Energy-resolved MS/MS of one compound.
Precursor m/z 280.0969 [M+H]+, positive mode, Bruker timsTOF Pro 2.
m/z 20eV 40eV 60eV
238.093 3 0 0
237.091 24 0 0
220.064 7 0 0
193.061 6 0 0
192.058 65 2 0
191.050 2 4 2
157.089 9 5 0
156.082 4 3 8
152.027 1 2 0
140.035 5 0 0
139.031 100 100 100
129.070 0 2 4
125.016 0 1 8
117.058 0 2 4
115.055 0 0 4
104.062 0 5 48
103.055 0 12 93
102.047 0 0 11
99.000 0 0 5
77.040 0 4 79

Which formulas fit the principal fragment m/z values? 237.091 C11H14ClN4+, 139.031 C8H8Cl+, 104.062 C8H8+, 103.055 C8H7+, 102.047 C8H6+, 77.040 C6H5+. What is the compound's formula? C12H14ClN5O. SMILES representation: Cc1cc(Cl)ccc1Cn1cc(CNC(N)=O)nn1.
